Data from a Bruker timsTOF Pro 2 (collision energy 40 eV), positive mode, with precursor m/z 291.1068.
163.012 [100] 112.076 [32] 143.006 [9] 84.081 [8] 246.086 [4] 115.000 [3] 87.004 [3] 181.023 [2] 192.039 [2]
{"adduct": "[M+H]+", "candidate_formulas": "C12H17F2N2O2P (-0.2 ppm), C11H13F3N4O2 (+1.6 ppm), C14H15FN4S (-2.1 ppm), C10H19N4O2PS (+10.0 ppm); 34 CHNOPSFCl formulas within 10 ppm", "formula": "C11H13F3N4O2", "fragments": "246.086 C10H11F3N3O+, 163.012 C5H2F3N2O+, 112.076 C6H10NO+, 84.081 C5H10N+", "diagnostic_ions": "84.081 = tetrahydropyridinium (piperidine type)", "groups": "amide, piperidine, pyrazole, trifluoromethyl", "smiles": "C(N)(=O)C1CCCN(C(=O)c2cc(C(F)(F)F)[nH]n2)C1"}
